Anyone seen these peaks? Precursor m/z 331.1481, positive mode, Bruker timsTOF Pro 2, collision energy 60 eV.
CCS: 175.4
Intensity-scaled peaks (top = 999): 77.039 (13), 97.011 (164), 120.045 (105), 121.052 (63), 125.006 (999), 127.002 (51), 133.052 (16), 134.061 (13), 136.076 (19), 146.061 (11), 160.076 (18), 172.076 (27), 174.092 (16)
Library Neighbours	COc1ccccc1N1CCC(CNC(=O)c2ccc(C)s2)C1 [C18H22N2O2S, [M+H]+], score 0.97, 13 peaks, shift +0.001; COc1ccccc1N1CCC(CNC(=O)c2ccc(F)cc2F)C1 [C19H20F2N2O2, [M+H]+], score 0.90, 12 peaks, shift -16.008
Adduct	[M+H]+
Candidate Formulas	C12H21F3N2O5 (+1.7 ppm), C18H22N2O2S (+1.9 ppm), C10H26N4O4S2 (+3.9 ppm); 59 CHNOPSFCl formulas within 10 ppm
Formula	C18H22N2O2S
Fragments	125.006 C6H5OS+; 121.052 C7H7NO+; 120.045 C7H6NO+; 97.011 C5H5S+
Rdbe	9
Smiles	C1CN(c2ccccc2OC)CC1CNC(=O)c1sccc1C
